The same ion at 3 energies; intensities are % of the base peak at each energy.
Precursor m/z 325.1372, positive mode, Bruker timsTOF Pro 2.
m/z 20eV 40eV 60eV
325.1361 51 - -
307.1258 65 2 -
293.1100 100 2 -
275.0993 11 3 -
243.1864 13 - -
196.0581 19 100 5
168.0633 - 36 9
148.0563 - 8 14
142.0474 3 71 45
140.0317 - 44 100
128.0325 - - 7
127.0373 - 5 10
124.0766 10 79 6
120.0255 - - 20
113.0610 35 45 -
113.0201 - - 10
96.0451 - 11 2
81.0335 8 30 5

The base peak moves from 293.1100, C15H15F2N2O2+, at the lowest energy to 140.0317, C7H4F2N+, at the highest.
How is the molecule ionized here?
[M+H]+
Main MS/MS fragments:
307.1258 C16H17F2N2O2+, 293.1100 C15H15F2N2O2+, 275.0993 C15H13F2N2O+, 196.0581 C10H8F2NO+, 168.0633 C9H8F2N+, 142.0474 C7H6F2N+, 140.0317 C7H4F2N+, 127.0373 C6H7O3+
What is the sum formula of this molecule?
C16H18F2N2O3
Candidate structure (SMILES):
COCC1(C(=O)NC2CCN(c3c(F)cccc3F)C2=O)CC1
